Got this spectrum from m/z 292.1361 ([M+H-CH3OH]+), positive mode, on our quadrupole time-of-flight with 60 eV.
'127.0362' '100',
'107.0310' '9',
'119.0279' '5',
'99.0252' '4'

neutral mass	323.1558
formula	C15H19F2N5O
fragments	127.0362 C7H5F2+; 107.0310 C7H4F+
rdbe	8
smiles	COC1CCN(c2nnnn2Cc2cc(F)ccc2F)CC1C
